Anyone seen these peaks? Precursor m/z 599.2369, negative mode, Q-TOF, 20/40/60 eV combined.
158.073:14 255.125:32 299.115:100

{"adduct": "[2M-H]-", "formula": "C15H16N4O3", "groups": "carboxylic acid; amide; benzene ring; pyrrolidine", "smiles": "c1cc(-c2nnc(C)[nH]2)ccc1C(=O)N1CCC(C(=O)O)C1"}
